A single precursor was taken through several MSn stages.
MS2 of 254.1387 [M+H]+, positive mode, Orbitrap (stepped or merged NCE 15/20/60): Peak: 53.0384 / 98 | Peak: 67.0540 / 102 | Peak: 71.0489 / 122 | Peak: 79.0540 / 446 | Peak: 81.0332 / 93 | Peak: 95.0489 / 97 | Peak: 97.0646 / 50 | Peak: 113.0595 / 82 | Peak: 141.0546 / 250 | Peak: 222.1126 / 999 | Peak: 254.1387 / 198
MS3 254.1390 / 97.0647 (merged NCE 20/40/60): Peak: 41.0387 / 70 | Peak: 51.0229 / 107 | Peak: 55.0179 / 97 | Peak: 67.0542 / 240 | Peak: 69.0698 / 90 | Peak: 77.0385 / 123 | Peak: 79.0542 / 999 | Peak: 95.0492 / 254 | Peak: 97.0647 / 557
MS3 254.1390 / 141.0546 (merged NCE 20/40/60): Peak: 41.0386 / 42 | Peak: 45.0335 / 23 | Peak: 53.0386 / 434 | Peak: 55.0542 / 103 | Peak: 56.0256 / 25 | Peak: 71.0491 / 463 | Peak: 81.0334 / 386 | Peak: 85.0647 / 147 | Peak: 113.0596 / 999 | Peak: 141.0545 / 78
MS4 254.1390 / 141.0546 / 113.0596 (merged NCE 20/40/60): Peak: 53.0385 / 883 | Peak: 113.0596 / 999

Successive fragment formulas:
C13H20NO4+, minus C7H11NO3 gives C6H9O+
C13H20NO4+, minus C6H11NO gives C7H9O3+, minus CO gives C6H9O2+
FORMULA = C13H19NO4
SMILES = COC(=O)C1CCC1C(=O)NC1CC2CCC1O2
NAME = methyl 2-({7-oxabicyclo[2.2.1]heptan-2-yl}carbamoyl)cyclobutane-1-carboxylate
